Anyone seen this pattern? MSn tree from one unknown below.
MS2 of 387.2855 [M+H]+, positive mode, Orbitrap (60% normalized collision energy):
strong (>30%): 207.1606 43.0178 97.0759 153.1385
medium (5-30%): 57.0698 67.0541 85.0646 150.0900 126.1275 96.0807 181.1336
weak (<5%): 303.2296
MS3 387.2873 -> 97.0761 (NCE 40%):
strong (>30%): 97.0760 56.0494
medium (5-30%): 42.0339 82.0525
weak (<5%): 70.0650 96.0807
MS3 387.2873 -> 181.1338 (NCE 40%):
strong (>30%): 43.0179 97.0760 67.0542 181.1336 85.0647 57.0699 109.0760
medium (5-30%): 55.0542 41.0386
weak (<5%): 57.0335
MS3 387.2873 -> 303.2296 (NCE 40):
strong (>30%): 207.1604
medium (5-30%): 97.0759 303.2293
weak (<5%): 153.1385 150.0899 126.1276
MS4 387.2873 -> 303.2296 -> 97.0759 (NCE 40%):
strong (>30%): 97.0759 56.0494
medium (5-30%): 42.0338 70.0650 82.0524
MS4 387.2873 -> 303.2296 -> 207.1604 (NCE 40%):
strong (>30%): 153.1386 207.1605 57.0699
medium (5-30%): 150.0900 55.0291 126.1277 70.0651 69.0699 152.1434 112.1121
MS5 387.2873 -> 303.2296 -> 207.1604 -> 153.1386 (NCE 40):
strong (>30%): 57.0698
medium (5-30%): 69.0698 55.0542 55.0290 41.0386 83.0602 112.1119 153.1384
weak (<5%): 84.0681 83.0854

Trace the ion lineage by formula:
C21H35N6O+ -(C16H26N4O)-> C5H9N2+
C21H35N6O+ -(C5H8O)-> C16H27N6+ -(C11H18N4)-> C5H9N2+
C21H35N6O+ -(C5H8O)-> C16H27N6+ -(C5H8N2)-> C11H19N4+ -(C2H2N2)-> C9H17N2+
- Determine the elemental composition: C21H34N6O
- SMILES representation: Cc1cc(C)n(Cc2nnc(N3CCC(C(C)(C)C)C3)n2CC2CCCO2)n1
